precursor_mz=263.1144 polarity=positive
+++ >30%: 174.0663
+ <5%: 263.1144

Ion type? [M+H]+. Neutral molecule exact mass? 262.1066. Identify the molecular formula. C12H14N4O3. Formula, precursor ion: C12H15N4O3+. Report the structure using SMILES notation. CC(NC(=O)c1cnn(C)c1-n1cccc1)C(=O)O. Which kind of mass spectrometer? Orbitrap ID-X. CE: 15% (normalized).
